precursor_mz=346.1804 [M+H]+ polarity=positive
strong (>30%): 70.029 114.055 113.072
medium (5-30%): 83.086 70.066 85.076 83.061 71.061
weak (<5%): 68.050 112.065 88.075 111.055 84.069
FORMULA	C15H27N3O4S
FRAGMENTS	114.055 C5H8NO2+, 113.072 C5H9N2O+, 83.086 C6H11+, 70.066 C4H8N+, 70.029 C3H4NO+
RDBE	4
SMILES	O=C(N1CCOCC1)N1CCN(S(=O)(=O)C2CCCCC2)CC1
INSTRUMENT	Bruker timsTOF Pro 2
COLLISION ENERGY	60 eV
CCS	177.2
